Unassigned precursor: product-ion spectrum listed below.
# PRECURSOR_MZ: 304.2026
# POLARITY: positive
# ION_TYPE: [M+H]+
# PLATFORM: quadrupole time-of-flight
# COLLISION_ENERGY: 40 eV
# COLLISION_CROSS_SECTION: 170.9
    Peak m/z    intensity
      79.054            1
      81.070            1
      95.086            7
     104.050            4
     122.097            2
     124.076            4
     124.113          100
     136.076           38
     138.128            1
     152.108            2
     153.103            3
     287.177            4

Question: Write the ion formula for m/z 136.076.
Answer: C8H10NO+
Question: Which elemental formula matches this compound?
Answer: C17H25N3O2
Question: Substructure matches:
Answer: amide, methoxy, secondary amine, pyridine, pyrrolidine
Question: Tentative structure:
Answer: COc1cc(CCNC(=O)C23CCCCC2NCC3)ccn1
